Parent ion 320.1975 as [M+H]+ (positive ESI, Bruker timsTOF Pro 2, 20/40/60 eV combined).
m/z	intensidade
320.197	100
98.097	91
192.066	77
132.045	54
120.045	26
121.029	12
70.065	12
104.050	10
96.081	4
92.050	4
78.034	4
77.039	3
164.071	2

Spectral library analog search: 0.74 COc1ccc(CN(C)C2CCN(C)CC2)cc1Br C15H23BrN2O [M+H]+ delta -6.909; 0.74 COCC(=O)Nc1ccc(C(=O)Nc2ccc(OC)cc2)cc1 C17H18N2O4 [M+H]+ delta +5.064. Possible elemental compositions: C17H25N3O3 (+2.0 ppm), C11H26N7O2P (+5.2 ppm), C12H25F4N3O2 (+6.1 ppm), C10H22FN9O2 (+6.8 ppm); 16 CHNOPSFCl formulas within 10 ppm. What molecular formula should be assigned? C17H25N3O3. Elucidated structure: COCC(=O)Nc1ccc(C(=O)N(C)C2CCCN(C)C2)cc1.
